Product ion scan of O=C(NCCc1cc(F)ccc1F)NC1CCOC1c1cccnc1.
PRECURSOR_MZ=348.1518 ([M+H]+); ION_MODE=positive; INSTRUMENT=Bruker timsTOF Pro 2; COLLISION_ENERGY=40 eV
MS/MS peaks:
92.050   0.14
118.065   0.31
120.081   0.32
130.066   0.38
131.059   0.14
132.069   0.14
135.092   0.84
141.052   0.26
147.092   0.63
148.076   0.93
165.103   0.51
191.082   1.00
Collision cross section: 174.0
